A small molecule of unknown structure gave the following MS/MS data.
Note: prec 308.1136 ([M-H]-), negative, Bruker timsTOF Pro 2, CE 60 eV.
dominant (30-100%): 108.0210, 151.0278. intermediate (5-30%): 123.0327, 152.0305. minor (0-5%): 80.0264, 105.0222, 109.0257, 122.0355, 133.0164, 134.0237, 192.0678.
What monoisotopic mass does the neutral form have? 309.1212
Looking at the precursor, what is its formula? C15H18NO6-
Write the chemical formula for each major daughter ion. 151.0278 C7H5NO3-; 134.0237 C7H4NO2-; 123.0327 C6H5NO2-; 108.0210 C6H4O2-; 105.0222 C6H3NO-
What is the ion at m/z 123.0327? C6H5NO2-
What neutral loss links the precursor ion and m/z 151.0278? C8H13O3
Proposed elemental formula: C15H19NO6
Number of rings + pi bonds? 7
Anyone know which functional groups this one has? carboxylic acid; amide; phenol; methoxy; benzene ring
Structure, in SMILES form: O(C)c1cccc(C(=O)NC2(CC(=O)O)CCOCC2)c1O
